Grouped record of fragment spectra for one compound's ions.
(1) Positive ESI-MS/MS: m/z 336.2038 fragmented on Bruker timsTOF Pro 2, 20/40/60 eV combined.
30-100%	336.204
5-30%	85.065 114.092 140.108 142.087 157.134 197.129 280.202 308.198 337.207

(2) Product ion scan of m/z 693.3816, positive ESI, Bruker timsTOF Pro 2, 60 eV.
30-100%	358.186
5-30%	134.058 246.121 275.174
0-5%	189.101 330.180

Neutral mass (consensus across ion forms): 335.1965 from 336.2038 as [M+H]+; 335.1962 from 693.3816 as [2M+Na]+
{"formula": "C16H25N5O3", "fragments": "from the [M+H]+ precursor, 157.134 C8H17N2O+, 140.108 C8H14NO+, 114.092 C6H12NO+, 85.065 C5H9O+", "smiles": "CCC1(CC)CNC(=O)C1NC(=O)c1cn(C2CCOCC2)nn1", "name": "N-(4,4-diethyl-2-oxopyrrolidin-3-yl)-1-(oxan-4-yl)-1H-1,2,3-triazole-4-carboxamide"}
